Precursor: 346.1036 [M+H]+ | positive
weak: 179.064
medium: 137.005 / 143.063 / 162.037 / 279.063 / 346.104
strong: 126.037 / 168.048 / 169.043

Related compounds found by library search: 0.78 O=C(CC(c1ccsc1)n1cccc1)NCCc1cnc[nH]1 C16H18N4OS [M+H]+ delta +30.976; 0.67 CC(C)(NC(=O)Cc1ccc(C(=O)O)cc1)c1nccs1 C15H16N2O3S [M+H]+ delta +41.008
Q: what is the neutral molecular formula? C17H19N3OS2
For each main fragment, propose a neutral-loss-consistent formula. 279.063 C13H15N2OS2+, 179.064 C9H11N2S+, 169.043 C7H9N2OS+, 168.048 C8H10NOS+, 162.037 C9H8NS+, 143.063 C6H11N2S+, 137.005 C7H5OS+, 126.037 C6H8NS+
So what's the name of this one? EiM08-39271
Which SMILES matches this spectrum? Cc1csc(CCNC(=O)CC(c2ccsc2)n2cccc2)n1
MS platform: Orbitrap ID-X
Energy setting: NCE 30
